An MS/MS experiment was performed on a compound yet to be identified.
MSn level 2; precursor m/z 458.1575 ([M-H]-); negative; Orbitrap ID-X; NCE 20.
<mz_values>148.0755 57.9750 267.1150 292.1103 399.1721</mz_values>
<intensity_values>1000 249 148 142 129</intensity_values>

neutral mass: 459.1650
formula: C23H29N3O3S2
rdbe: 11
groups: amide; aniline nitrogen; sulfonamide; benzene ring
smiles: CN(C1CCCCC1)S(=O)(=O)c1ccc(NC(=S)NC(=O)CCc2ccccc2)cc1
